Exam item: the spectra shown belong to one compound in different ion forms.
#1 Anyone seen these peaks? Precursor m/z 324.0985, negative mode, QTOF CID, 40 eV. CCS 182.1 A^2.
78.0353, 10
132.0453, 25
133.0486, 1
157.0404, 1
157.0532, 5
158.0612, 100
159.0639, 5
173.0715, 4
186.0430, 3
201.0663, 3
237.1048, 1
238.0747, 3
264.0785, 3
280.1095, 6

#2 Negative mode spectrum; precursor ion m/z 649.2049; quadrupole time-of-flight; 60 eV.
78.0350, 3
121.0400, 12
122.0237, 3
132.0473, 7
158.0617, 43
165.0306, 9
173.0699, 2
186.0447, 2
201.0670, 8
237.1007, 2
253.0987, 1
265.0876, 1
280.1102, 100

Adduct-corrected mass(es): 325.1058 from 324.0985 as [M-H]-, 325.1061 from 649.2049 as [2M-H]-.
{"formula": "C17H15N3O4", "fragments": "from the [M-H]- precursor, 280.1095 C16H14N3O2-, 158.0612 C10H8NO-, 157.0532 C10H7NO-, 132.0453 C8H6NO-, 78.0353 C5H4N-", "smiles": "CC(NC(=O)c1ccc(C(=O)O)nc1)c1ccc2c(c1)CC(=O)N2"}
